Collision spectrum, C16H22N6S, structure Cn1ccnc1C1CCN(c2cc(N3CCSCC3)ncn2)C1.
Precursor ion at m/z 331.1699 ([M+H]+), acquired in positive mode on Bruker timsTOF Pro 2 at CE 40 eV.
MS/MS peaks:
83.060 35 / 109.076 93 / 120.069 104 / 123.092 706 / 135.092 999 / 181.055 50 / 197.086 45 / 209.087 554 / 211.082 33 / 223.102 29 / 247.101 24 / 249.117 64 / 331.170 299
CCS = 180.8
